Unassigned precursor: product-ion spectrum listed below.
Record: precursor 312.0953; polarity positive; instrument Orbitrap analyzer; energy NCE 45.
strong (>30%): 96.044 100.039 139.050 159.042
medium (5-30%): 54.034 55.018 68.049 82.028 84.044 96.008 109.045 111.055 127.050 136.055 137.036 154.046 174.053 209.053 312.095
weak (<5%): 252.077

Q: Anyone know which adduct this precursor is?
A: [M+H]+
Q: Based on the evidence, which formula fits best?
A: C14H12F3N3O2
Q: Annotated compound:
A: 2-METHOXY-N-{[2-(TRIFLUOROMETHYL)PHENYL]METHYL}PYRIMIDINE-5-CARBOXAMIDE
Q: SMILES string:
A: COc1ncc(C(=O)NCc2ccccc2C(F)(F)F)cn1
